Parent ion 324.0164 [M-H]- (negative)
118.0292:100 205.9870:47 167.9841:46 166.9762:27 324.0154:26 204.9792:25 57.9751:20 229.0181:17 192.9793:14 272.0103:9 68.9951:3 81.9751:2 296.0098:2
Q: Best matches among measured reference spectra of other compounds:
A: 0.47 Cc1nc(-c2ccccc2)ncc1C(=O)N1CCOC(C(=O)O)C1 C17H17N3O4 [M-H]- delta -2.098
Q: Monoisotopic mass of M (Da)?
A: 325.0245
Q: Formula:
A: C12H6F3N5OS
Q: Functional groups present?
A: benzene ring; trifluoromethyl
Q: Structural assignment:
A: FC(F)(F)c1nnc2sc(Cc3noc4ccccc34)nn12
Q: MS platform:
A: Orbitrap ID-X
Q: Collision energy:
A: NCE 15%
